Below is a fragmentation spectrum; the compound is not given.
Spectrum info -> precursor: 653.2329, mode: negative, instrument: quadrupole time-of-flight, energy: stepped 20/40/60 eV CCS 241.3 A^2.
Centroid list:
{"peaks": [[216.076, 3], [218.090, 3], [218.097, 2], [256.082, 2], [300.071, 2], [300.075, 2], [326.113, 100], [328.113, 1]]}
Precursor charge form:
[2M-H]-
What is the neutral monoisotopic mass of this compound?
327.1195
Molecular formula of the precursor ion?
C30H31F6N6O4-
Key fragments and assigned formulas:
326.113 C15H15F3N3O2-, 218.090 C9H11F3N3-
Q: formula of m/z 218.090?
C9H11F3N3-
Which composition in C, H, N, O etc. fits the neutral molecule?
C15H16F3N3O2
Rings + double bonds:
8
Groups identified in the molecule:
amide, piperidine, furan, pyrazole, trifluoromethyl
Best-matching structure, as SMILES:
Cc1ccc(C(=O)N2CCCC(c3cc(C(F)(F)F)[nH]n3)C2)o1
